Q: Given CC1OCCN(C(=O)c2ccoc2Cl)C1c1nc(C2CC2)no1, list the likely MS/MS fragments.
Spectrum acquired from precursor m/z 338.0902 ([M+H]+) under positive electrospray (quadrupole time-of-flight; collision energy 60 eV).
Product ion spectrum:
mz,intensity
72.9842,220
86.9635,303
100.9793,69
128.9746,999
CCS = 171.9
